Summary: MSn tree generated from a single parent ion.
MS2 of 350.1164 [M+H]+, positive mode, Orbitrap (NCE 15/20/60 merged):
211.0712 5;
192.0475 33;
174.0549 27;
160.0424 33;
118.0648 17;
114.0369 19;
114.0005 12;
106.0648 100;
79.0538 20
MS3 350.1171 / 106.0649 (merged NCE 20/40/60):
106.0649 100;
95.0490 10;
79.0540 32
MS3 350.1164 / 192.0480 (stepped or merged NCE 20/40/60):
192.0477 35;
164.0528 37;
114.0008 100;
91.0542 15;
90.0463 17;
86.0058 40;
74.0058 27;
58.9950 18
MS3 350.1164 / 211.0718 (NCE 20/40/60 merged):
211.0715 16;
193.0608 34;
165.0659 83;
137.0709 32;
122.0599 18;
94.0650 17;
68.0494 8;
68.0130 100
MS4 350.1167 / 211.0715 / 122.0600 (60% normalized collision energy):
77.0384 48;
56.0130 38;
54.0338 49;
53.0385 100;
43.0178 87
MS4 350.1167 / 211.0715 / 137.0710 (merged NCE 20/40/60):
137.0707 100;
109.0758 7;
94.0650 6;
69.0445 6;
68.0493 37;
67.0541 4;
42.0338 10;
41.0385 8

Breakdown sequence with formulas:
C16H20N3O4S+, minus C9H12N2O4S gives C7H8N+
C16H20N3O4S+, minus C6H10N2O3 gives C10H10NOS+
C16H20N3O4S+, minus C7H9NS gives C9H11N2O4+, minus C2H3NO3 gives C7H8NO+
C16H20N3O4S+, minus C7H9NS gives C9H11N2O4+, minus C2H2O3 gives C7H9N2O+
formula	C16H19N3O4S
smiles	CC1(C)SC2C(NC(=O)C(N)c3ccccc3)C(=O)N2C1C(=O)O
name	Ampicillin
reported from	Streptomyces niveus, Streptomyces koyangensis, Streptomyces hygroscopicus, Streptomyces albidoflavus
